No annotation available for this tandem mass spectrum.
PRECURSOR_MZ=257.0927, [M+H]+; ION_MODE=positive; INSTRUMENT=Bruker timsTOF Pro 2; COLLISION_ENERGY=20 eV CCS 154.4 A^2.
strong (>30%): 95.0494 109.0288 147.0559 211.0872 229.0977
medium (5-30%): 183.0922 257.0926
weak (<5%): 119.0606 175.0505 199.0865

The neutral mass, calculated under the [M+H]+ assumption, is 257.0927 - 1.0073 = 256.0854 Da.
26 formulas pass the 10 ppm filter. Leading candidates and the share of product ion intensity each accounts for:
C11H13FN2O4 -2.0 ppm, 62%
C14H12N2O3 +2.5 ppm, 100%
C9H13ClN6O +5.8 ppm, 62%
C8H13N6O2P +6.5 ppm, 68%
C7H9FN8O2 +8.5 ppm, 68%
Top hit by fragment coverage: C14H12N2O3 [+2.5 ppm, RDBE 10]
Fragment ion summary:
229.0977 C13H13N2O2+, loss of carbon monoxide (CO)
211.0872 C13H11N2O+, loss of CH2O2
199.0865 C12H11N2O+, loss of C2H2O2
183.0922 C12H11N2+, loss of C2H2O3
175.0505 C9H7N2O2+, loss of C5H6O
147.0559 C8H7N2O+, loss of C6H6O2
109.0288 C6H5O2+, loss of C8H8N2O
Substructures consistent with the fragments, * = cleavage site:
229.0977 *CN(C(=O)c1ccc(C)o1)c1ccccc1N*
175.0505 *C(=O)N1CC(=O)Nc2ccccc21
147.0559 *N1CC(=O)Nc2ccccc21
109.0288 *C(=O)c1ccc(C)o1
Top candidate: 4-(5-methylfuran-2-carbonyl)-1,2,3,4-tetrahydroquinoxalin-2-one, C14H12N2O3, SMILES c12ccccc1N(C(=O)c1ccc(C)o1)CC(=O)N2
